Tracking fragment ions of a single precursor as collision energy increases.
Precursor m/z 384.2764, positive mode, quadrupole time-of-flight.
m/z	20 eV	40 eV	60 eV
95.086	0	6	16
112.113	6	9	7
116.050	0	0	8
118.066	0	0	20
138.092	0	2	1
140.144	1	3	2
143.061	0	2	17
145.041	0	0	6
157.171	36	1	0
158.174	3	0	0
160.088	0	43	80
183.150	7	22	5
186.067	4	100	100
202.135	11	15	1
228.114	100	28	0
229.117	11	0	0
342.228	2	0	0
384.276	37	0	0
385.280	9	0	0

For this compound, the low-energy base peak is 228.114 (C13H14N3O+) and the high-energy base peak is 186.067 (C10H8N3O+).
Q: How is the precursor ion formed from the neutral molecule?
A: [M+H]+
Q: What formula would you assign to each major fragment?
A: 228.114 C13H14N3O+; 202.135 C12H16N3+; 186.067 C10H8N3O+; 183.150 C10H19N2O+; 160.088 C9H10N3+; 157.171 C9H21N2+; 143.061 C9H7N2+; 118.066 C8H8N+
Q: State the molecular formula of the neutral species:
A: C22H33N5O
Q: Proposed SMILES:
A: C(C1CCC(NC(=O)Nc2cc(-c3ccccc3)nn2C(C)C)CC1)N(C)C
